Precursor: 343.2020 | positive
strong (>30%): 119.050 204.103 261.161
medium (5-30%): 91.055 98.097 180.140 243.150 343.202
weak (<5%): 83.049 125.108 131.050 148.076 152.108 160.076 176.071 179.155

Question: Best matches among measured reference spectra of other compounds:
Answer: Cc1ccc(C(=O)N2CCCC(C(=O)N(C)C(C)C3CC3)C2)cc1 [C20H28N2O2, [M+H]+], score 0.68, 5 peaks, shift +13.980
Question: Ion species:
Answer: [M+H]+
Question: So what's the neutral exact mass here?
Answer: 342.1943
Question: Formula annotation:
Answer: C20H26N2O3
Question: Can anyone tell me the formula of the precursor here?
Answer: C20H27N2O3+
Question: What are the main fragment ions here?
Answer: 261.161 C15H21N2O2+, 204.103 C12H14NO2+, 119.050 C8H7O+
Question: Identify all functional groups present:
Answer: amide, benzene ring
Question: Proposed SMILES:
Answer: O=C(NCCCN(C(=O)C1CCC1)C1CC1)C1COc2ccccc21
Question: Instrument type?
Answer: Bruker timsTOF Pro 2
Question: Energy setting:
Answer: stepped 20/40/60 eV
Question: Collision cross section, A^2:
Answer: 186.7
